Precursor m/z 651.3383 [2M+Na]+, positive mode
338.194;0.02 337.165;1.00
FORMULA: C17H22N4O2
PRECURSOR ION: C34H44N8NaO4+
INSTRUMENT: Bruker timsTOF Pro 2
COLLISION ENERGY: 40 eV
CCS: 244.0
